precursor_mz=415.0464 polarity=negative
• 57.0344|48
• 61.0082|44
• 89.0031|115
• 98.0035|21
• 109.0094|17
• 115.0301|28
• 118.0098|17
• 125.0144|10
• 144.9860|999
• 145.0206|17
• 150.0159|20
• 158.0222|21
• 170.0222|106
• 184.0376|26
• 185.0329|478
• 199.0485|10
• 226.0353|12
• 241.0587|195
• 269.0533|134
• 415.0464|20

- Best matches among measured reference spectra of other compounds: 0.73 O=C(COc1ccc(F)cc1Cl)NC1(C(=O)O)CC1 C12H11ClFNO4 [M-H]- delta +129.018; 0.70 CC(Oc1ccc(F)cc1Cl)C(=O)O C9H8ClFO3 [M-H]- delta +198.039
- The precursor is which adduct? [M-H]-
- What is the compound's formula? C18H13ClF4N2O3
- Compound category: Trifluoromethylbenzenes
- Functional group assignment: amide, alcohol, nitrile, benzene ring, trifluoromethyl, aryl fluoride, aryl chloride
- Which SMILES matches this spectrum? C(Oc1ccc(Cl)c(F)c1)C(C)(O)C(=O)Nc1ccc(C#N)c(C(F)(F)F)c1
- Library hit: S-23
- Which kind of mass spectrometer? Orbitrap ID-X, MSn scans merged into one pseudo-MS2
- Which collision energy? stepped or merged NCE 20/30/40/60
